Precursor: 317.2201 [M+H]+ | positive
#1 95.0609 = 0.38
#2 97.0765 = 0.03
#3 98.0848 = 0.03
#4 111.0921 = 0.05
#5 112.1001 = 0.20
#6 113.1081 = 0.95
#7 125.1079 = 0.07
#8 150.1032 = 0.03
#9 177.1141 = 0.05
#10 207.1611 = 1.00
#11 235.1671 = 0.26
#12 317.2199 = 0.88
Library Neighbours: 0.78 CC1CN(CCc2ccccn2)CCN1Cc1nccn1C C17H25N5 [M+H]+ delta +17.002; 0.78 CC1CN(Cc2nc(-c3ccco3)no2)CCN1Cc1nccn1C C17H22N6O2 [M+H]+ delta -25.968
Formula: C15H24N8
Name: 4-[(1-cyclopropyl-1H-1,2,3,4-tetrazol-5-yl)methyl]-2-methyl-1-[(1-methyl-1H-imidazol-2-yl)methyl]piperazine
Smiles: n1nnc(CN2CCN(Cc3nccn3C)C(C)C2)n1C1CC1
Instrument: Bruker timsTOF Pro 2
Collision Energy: 20 eV
Ccs: 172.7
